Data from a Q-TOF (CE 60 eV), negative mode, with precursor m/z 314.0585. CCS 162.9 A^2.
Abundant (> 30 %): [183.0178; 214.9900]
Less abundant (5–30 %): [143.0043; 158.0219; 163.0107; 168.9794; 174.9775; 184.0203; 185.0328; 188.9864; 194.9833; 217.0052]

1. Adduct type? [M-H]-
2. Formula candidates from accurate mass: C17H14ClNO3 (-1.4 ppm), C13H12F3N3OS (+1.5 ppm), C18H9N3O3 (+4.4 ppm), C15H13N3O3S (-6.3 ppm); 66 CHNOPSFCl formulas within 10 ppm
3. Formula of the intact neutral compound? C13H12F3N3OS
4. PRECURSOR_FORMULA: C13H11F3N3OS-
5. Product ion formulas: 217.0052 C8H4F3N2S-; 214.9900 C8H2F3N2S-; 194.9833 C8HF2N2S-; 188.9864 C7H2F3NS-; 185.0328 C8H4F3N2-; 183.0178 C8H2F3N2-; 168.9794 C7HF2NS-; 163.0107 C8HF2N2-
6. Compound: 2-{[3-cyano-6-methyl-4-(trifluoromethyl)pyridin-2-yl]sulfanyl}-N-cyclopropylacetamide
7. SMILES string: Cc1cc(C(F)(F)F)c(C#N)c(SCC(=O)NC2CC2)n1
